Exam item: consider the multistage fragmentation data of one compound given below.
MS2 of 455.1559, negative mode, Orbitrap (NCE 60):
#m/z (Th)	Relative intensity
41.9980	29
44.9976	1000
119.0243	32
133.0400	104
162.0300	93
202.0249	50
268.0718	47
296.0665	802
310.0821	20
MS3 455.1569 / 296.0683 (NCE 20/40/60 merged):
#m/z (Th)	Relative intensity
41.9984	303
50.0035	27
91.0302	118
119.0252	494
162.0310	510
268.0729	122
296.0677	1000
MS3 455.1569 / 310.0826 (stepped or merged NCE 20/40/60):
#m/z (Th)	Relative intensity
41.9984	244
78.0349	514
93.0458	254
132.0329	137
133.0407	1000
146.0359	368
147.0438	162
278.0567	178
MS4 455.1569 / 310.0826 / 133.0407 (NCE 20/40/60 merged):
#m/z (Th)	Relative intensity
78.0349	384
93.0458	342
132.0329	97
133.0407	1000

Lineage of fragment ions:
C22H23N4O7-, minus C7H13NO3 gives C15H10N3O4-
C22H23N4O7-, minus C6H11NO3 gives C16H12N3O4-
Precursor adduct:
[M+HCOO]-
Which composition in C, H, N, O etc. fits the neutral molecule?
C21H22N4O5
Propose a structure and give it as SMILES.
c12cccnc1c(=O)n(Cc1ccc3c(c1)OCO3)c(=O)n2CC(=O)NC(C)(C)C
